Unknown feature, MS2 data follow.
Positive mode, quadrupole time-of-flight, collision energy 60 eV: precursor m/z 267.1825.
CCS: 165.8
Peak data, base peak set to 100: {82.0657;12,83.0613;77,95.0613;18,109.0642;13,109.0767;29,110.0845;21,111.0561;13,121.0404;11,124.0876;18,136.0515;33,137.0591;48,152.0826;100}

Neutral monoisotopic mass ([M+H]+): 267.1825 - 1.0073 = 266.1752 Da
There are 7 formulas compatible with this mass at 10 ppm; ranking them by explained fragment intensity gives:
C13H22N4O2 +3.6 ppm, 100%
C8H23ClN8 +6.8 ppm, 0%
C12H26O6 +8.6 ppm, 0%
m/z 83.0613 fits C13H22N4O2 (as C4H7N2+) and rules out C12H26O6.
C13H22N4O2 accounts for the largest share of fragment intensity and is selected (+3.6 ppm, RDBE 5).
Annotated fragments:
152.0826 C7H10N3O+, loss of C6H13NO
136.0515 C6H6N3O+, loss of C7H17NO
124.0876 C6H10N3+, loss of C7H13NO2
110.0845 C6H10N2+, loss of C7H13N2O2
109.0767 C6H9N2+, loss of C7H14N2O2
95.0613 C5H7N2+, loss of C8H16N2O2
83.0613 C4H7N2+, loss of C9H16N2O2
Fragment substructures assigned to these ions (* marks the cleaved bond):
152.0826 *C(=O)Nc1c(C)nn(C)c1C
124.0876 *Nc1c(C)nn(C)c1C
110.0845 *c1c(C)nn(C)c1C
109.0767 *c1c(C)nn(C)c1C
Output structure Cc1nn(C)c(C)c1NC(=O)N(C)CC1(O)CCC1, formula C13H22N4O2.
